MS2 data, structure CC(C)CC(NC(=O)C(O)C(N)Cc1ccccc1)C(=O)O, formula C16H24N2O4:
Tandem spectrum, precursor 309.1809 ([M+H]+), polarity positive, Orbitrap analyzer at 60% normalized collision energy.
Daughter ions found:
strong (>30%): 120.0812
medium (5-30%): 86.0966 91.0545 93.0701 103.0546
weak (<5%): 105.0703 115.0547 133.0654
